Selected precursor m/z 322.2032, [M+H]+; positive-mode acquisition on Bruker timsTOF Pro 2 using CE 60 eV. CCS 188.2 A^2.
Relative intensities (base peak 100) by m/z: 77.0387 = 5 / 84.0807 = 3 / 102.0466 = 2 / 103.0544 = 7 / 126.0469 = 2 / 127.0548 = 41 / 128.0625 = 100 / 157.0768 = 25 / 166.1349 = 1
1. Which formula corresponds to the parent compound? C19H23N5
2. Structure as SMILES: Cn1nccc1C1CCN(Cc2cc(-c3ccccc3)[nH]n2)CC1
